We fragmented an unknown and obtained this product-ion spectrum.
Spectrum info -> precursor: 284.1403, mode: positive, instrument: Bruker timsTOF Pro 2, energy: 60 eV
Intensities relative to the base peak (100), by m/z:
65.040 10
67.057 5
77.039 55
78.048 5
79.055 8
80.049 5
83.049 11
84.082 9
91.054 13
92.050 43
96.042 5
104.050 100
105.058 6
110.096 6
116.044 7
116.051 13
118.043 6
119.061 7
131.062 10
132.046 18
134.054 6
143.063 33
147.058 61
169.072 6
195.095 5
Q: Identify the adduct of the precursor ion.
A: [M+H]+
Q: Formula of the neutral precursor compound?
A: C16H17N3O2
Q: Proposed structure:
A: C=CCN(CC=C)C(=O)Cn1ncc(=O)c2ccccc21
